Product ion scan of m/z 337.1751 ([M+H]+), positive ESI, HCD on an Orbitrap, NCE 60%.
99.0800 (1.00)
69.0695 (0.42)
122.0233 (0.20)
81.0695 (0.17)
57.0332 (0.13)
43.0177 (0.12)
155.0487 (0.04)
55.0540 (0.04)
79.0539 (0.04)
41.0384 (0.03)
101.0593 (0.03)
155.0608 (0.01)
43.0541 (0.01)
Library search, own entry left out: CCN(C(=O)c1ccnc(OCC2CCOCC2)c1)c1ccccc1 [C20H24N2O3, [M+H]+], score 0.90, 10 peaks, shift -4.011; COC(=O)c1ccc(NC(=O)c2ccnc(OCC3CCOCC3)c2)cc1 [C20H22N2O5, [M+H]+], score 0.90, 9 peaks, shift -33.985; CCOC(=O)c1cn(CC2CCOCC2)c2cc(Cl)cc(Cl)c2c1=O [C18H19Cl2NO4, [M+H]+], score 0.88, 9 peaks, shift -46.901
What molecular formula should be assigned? C17H24N2O5
Putative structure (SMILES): c1cc(C(=O)NCCCC(=O)OC)cnc1OCC1CCOCC1
